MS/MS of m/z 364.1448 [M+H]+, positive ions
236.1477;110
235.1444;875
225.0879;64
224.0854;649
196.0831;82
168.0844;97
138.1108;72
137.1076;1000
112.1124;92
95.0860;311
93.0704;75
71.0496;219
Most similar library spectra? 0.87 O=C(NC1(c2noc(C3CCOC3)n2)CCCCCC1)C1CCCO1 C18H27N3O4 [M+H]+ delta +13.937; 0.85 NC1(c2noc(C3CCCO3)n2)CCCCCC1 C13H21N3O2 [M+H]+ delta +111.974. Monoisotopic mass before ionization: 363.1365. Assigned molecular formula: C16H21N5O3S. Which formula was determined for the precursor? C16H22N5O3S+. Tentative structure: O=C(NC1(c2noc(C3CCCO3)n2)CCCCCC1)c1csnn1. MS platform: Bruker timsTOF Pro 2. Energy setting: stepped 20/40/60 eV. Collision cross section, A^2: 185.3.
